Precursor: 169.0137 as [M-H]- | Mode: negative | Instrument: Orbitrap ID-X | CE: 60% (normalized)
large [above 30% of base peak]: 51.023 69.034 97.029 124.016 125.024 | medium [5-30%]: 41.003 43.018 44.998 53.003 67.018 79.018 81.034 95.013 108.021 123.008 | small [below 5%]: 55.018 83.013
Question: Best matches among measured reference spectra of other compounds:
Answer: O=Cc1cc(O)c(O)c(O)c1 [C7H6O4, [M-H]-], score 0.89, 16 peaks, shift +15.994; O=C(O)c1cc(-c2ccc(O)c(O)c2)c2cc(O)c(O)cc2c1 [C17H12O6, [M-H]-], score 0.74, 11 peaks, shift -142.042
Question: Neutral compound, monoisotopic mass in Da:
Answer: 170.0215
Question: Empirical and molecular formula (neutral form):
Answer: C7H6O5
Question: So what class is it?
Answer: Benzoic acids and derivatives
Question: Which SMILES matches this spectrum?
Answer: c1(O)cc(C(=O)O)cc(O)c1O
Question: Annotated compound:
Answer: Gallic acid
